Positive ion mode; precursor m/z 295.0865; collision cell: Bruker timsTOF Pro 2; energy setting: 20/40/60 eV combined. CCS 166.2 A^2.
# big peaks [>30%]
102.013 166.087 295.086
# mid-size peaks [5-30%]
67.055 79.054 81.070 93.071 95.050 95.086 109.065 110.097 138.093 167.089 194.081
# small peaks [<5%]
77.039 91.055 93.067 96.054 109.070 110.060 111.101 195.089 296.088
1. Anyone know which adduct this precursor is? [M+H]+
2. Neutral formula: C12H14N4O3S
3. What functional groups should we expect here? amide; imide
4. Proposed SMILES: O=C(CN1C(=O)C2CCCCC2C1=O)Nc1nncs1
